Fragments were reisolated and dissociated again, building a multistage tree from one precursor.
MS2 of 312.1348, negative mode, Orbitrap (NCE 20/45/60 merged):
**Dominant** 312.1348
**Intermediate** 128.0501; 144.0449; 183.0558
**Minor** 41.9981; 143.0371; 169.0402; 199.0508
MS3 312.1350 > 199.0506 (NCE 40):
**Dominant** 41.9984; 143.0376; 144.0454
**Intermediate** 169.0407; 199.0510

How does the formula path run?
C17H18N3O3- -(C6H11NO)-> C11H7N2O2-
ADDUCT	[M-H]-
FORMULA	C17H19N3O3
SMILES	C1CN(C(=O)CNC(=O)c2c[nH]c3ccccc3c2=O)CC1C
